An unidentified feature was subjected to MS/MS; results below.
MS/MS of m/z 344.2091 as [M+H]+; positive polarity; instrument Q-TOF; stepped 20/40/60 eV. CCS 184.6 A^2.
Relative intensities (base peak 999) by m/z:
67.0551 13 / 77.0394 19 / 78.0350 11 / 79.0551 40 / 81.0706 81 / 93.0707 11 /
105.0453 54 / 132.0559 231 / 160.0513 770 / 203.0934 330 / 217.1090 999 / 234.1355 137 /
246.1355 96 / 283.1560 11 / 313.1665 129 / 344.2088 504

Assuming [M+H]+, subtracting the adduct gives 344.2091 - 1.0073 = 343.2018 Da for the neutral.
10 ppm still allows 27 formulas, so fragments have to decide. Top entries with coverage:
C10H27ClFN9O +2.1 ppm, 87%
C18H25N5O2 +2.9 ppm, 100%
C13H26ClN9 +5.4 ppm, 92%
Top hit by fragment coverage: C18H25N5O2 [+2.9 ppm, RDBE 9]
Assign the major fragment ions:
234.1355 C11H16N5O+, loss of C7H10O
217.1090 C11H13N4O+, loss of C7H13NO
203.0934 C10H11N4O+, loss of C8H15NO
160.0513 C8H6N3O+, loss of C10H20N2O
132.0559 C7H6N3+, loss of C11H20N2O2
Observed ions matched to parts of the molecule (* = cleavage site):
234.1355 *N(C)CCN(*)C(=O)c1cnc2n[nH]c(C)c2c1
160.0513 *C(=O)c1cnc2n[nH]c(C)c2c1
132.0559 *c1cnc2n[nH]c(C)c2c1
The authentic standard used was 7-methyl-10-{3-methyl-2H-pyrazolo[3,4-b]pyridine-5-carbonyl}-3-oxa-7,10-diazaspiro[5.6]dodecane, C18H25N5O2, SMILES O=C(c1cnc2n[nH]c(C)c2c1)N1CCN(C)C2(CCOCC2)CC1.
